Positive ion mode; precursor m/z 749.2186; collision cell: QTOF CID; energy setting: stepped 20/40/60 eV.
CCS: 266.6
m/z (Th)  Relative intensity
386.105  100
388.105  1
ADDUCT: [2M+Na]+
FORMULA: C18H21NO5S
PRECURSOR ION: C36H42N2NaO10S2+
